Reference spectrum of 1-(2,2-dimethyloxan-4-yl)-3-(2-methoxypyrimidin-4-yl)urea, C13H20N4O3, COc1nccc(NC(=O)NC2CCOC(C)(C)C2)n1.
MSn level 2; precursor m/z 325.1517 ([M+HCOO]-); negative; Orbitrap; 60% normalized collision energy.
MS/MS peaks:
41.9981 4 CNO-
44.9977 6
65.0141 2 C3HN2-
92.0250 3 C4H2N3-
94.0406 2 C4H4N3-
109.0277 12 C4H3N3O-
124.0512 100 C5H6N3O-
